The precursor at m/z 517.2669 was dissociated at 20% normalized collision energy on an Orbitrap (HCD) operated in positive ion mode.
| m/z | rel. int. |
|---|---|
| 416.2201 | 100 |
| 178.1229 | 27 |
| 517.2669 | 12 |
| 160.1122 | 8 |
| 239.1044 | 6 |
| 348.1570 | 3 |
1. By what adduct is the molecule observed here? [M+H]+
2. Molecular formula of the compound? C29H35F3N2O3
3. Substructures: carboxylic acid, tertiary amine, benzene ring, trifluoromethyl
4. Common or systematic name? Siponimod
5. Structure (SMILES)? CCc1cc(C(C)=NOCc2ccc(C3CCCCC3)c(C(F)(F)F)c2)ccc1CN1CC(C(=O)O)C1
